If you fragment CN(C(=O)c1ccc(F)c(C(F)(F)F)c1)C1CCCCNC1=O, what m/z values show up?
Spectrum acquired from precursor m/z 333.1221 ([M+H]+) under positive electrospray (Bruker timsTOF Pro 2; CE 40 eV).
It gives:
**large (>30%)** 191.0122,84.0808 [C5H10N+]
**medium (5-30%)** 163.0171 [C7H3F4+]
**small (<5%)** 98.0966 [C6H12N+]
